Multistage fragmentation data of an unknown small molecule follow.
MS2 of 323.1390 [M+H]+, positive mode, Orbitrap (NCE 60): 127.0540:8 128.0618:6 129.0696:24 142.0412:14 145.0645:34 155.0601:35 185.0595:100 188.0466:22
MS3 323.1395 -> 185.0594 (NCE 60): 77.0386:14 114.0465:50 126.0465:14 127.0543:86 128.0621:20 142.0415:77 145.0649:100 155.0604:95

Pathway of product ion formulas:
C19H19N2O3+ -(C7H10N2O)-> C12H9O2+
1. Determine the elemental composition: C19H18N2O3
2. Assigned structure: C(=O)(Nc1onc2c1CCCC2)c1cc2ccccc2cc1OC
